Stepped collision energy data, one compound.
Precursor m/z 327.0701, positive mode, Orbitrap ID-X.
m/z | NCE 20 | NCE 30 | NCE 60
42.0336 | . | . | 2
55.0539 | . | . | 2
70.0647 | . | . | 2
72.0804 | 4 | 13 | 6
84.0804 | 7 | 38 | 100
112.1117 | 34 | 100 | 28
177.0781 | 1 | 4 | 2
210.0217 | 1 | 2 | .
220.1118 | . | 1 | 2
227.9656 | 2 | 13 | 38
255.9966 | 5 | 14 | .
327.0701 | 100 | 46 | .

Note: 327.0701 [C14H20BrN2O2+] is the top peak at low CE, replaced by 84.0804 [C5H10N+] once the energy is high.
adduct	[M+H]+
fragments	255.9966 C10H11BrNO2+; 227.9656 C8H7BrNO2+; 112.1117 C7H14N+; 84.0804 C5H10N+; 72.0804 C4H10N+
formula	C14H19BrN2O2
smiles	C(=O)(O)c1cc(Br)cc(NCCCN2CCCC2)c1
